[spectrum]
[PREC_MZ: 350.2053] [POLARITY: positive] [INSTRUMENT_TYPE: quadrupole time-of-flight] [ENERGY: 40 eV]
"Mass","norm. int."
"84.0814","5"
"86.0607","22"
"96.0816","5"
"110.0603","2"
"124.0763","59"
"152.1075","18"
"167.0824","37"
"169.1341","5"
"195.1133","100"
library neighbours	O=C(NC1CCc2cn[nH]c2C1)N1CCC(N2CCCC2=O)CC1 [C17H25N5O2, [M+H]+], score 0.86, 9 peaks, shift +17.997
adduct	[M+H]+
candidate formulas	C16H26F3N3O2 (+0.9 ppm), C18H30ClF2NO (-1.1 ppm), C19H25F2N3O (+4.2 ppm), C15H28FN3O5 (-9.4 ppm); 29 CHNOPSFCl formulas within 10 ppm
formula	C16H26F3N3O2
fragments	195.1133 C10H15N2O2+; 167.0824 C8H11N2O2+; 86.0607 C4H8NO+
diagnostic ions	84.0814 = tetrahydropyridinium (piperidine type)
rdbe	4
groups	lactam, urea, piperidine, trifluoromethyl
smiles	CCC(C)C(NC(=O)N1CCC(N2CCCC2=O)CC1)C(F)(F)F
